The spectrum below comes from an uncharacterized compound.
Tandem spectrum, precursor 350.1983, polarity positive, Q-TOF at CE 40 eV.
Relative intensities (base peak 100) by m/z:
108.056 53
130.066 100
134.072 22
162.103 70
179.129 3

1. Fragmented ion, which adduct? [M+H]+
2. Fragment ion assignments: 162.103 C9H12N3+, 130.066 C9H8N+, 108.056 C5H6N3+
3. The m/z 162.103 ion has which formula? C9H12N3+
4. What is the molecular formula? C20H23N5O
5. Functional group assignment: amide, aniline nitrogen, benzene ring, indole, piperidine, pyrimidine
6. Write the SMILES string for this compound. n1cccnc1N1CCC(NC(=O)CCc2c[nH]c3ccccc23)CC1
